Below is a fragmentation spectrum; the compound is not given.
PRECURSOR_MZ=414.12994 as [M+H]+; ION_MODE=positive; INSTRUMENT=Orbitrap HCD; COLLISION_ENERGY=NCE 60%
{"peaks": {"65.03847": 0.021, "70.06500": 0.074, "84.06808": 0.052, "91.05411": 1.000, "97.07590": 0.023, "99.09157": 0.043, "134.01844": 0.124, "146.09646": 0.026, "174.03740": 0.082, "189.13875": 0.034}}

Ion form [M+H]+; neutral M computed as 414.12994 - 1.0073 = 413.1227.
Formula: C21H23N3O2S2, -1.2 ppm, RDBE 12 (one of 89 candidates at 5 ppm).
Diagnostic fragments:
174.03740 C10H8NS+, loss of C11H16N2O2S
99.09157 C5H11N2+, loss of C16H13NO2S2
91.05411 C7H7+, loss of C14H17N3O2S2; benzyl/tropylium
84.06808 C4H8N2+, loss of C17H16NO2S2
70.06500 C4H8N+, loss of C17H16N2O2S2
Fragment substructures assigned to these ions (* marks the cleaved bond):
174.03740 *Cc1nc(-c2ccccc2)cs1
99.09157 *CN1CCN(*)CC1
91.05411 *Cc1ccccc1
84.06808 *N1CCN(*)CC1
Confirmed: O=S(=O)(Cc1ccccc1)N1CCN(Cc2nc(-c3ccccc3)cs2)CC1 (C21H23N3O2S2).
